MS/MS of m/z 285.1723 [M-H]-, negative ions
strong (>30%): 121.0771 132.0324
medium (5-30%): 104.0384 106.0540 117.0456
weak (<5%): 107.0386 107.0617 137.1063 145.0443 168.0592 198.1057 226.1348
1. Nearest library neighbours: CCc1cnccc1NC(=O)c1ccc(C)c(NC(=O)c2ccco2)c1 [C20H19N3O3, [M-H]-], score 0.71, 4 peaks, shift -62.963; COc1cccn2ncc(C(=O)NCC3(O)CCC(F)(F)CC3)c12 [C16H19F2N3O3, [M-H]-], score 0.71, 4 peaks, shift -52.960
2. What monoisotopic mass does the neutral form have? 286.1794
3. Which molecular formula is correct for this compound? C16H22N4O
4. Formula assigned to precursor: C16H21N4O-
5. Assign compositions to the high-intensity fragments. 132.0324 C7H4N2O-; 121.0771 C7H9N2-; 106.0540 C6H6N2-
6. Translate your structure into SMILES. CCc1cnccc1NC(=O)c1cn(C)nc1C(C)(C)C
7. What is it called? 3-tert-butyl-N-(3-ethylpyridin-4-yl)-1-methyl-1H-pyrazole-4-carboxamide
8. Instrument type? Bruker timsTOF Pro 2
9. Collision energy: 60 eV
10. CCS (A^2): 177.5
